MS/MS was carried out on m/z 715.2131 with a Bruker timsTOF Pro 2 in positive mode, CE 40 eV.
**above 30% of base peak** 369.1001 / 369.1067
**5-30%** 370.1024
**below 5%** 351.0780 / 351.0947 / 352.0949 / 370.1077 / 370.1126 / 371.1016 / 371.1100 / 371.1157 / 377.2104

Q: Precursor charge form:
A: [2M+Na]+
Q: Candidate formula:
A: C18H16F2N2O3
Q: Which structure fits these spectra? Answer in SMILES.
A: O=C(NCC(=O)N1CCCc2cccc(O)c21)c1cc(F)cc(F)c1
